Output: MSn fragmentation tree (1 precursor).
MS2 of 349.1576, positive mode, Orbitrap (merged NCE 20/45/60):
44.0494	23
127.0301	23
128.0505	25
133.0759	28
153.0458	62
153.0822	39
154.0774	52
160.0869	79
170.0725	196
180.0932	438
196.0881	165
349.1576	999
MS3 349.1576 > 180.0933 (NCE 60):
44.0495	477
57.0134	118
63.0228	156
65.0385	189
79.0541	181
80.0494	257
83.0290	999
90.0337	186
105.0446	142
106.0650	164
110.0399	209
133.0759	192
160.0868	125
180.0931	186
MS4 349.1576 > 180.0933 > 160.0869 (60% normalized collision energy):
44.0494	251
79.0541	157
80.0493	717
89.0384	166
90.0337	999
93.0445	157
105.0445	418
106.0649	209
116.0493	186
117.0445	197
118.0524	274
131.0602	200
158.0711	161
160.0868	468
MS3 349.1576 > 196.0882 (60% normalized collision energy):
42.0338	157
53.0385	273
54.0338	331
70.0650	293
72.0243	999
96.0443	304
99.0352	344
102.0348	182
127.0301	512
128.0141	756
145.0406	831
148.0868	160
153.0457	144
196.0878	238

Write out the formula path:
C16H19F2N6O+ -(C7H8FN3O)-> C9H11FN3+ -(FH)-> C9H10N3+
C16H19F2N6O+ -(C7H8FN3)-> C9H11FN3O+
{"adduct": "[M+H]+", "formula": "C16H18F2N6O", "smiles": "Cc1nc(N2CCN(c3ncnc(C4CC4)c3F)CC2)[nH]c(=O)c1F", "name": "2-[4-(6-cyclopropyl-5-fluoropyrimidin-4-yl)piperazin-1-yl]-5-fluoro-6-methyl-3,4-dihydropyrimidin-4-one"}
